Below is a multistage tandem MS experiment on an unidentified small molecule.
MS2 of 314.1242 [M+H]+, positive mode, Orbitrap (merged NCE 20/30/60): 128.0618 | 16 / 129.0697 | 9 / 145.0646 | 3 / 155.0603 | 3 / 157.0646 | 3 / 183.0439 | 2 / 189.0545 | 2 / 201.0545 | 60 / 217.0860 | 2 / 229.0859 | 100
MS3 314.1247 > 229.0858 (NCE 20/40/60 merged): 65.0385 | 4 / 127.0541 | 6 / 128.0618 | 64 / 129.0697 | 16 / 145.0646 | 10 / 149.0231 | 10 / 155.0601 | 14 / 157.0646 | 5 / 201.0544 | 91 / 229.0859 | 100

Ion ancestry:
C15H16N5O3+ -(CH3N5)-> C14H13O3+
Question: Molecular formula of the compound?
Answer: C15H15N5O3
Question: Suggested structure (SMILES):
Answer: CCOC(=O)c1ccc(-c2ccc(CNc3nn[nH]n3)o2)cc1
